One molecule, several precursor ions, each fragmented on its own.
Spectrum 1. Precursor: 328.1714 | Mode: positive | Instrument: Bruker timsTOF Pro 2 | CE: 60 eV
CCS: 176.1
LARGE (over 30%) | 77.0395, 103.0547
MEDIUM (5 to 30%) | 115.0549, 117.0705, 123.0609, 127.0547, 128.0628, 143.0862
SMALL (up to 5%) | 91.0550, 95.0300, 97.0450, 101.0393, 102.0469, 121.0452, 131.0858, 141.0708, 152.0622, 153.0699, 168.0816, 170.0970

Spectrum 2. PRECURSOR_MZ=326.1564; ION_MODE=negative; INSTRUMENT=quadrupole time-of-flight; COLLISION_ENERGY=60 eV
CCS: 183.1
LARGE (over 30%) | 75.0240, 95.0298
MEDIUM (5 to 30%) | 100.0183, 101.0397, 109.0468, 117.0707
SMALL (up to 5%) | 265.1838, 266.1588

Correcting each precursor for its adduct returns 327.1641 from 328.1714 as [M+H]+, 327.1637 from 326.1564 as [M-H]-.
Elemental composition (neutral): C20H22FNO2. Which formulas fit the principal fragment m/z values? from the [M+H]+ precursor, 127.0547 C10H7+, 123.0609 C8H8F+, 103.0547 C8H7+, 102.0469 C8H6+, 97.0450 C6H6F+. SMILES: CC(c1cccc(F)c1)N1CCC(c2ccccc2C(=O)O)CC1.
